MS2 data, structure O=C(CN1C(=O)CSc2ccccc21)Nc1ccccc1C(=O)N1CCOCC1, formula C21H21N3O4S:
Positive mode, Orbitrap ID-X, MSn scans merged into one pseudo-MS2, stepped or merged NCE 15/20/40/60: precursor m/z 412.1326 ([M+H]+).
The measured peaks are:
88.076 [54] [C4H10NO+] 89.038 [4] [C7H5+] 90.046 [3] [C7H6+] 109.011 [5] [C6H5S+] 117.057 [36] [C8H7N+] 124.021 [4] [C6H6NS+] 136.021 [4] [C7H6NS+] 150.037 [100] [C8H8NS+] 178.032 [7] [C9H8NOS+] 206.027 [10] [C10H8NO2S+] 265.043 [6] [C15H9N2OS+] 325.064 [78] [C17H13N2O3S+]
